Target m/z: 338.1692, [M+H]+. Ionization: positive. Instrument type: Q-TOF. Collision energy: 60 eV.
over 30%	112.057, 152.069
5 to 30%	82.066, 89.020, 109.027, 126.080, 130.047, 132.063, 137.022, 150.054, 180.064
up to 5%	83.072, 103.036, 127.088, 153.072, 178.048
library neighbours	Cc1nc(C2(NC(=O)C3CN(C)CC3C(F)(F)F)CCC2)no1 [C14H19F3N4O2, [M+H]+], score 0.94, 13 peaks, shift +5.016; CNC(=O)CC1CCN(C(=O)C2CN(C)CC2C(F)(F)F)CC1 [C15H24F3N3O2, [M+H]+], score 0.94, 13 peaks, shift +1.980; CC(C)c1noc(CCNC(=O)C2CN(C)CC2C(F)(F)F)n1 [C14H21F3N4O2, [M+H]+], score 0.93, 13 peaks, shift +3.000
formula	C14H22F3N3O3
fragments	152.069 C6H9F3N+, 137.022 C5H4F3O+, 109.027 C4H4F3+
smiles	COCCN1CCN(C(=O)C2CN(C)CC2C(F)(F)F)CC1=O
